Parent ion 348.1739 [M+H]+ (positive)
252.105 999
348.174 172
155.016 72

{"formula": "C18H25N3O2S", "smiles": "c1(C)ccc(S(=O)(=O)N2CCC(Cn3ccnc3CC)CC2)cc1", "instrument": "Orbitrap ID-X", "collision_energy": "NCE 30%"}
